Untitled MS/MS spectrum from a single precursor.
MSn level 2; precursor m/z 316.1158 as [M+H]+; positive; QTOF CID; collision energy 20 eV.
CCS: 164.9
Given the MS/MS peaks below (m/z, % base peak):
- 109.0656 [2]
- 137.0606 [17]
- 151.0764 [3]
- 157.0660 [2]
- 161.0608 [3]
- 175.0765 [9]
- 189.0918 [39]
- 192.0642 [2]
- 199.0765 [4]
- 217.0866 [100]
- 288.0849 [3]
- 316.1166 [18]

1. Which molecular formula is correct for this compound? C15H16F3NO3
2. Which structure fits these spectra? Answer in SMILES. COc1ccc2c(c1)C1(CCO2)CC1C(=O)NCC(F)(F)F
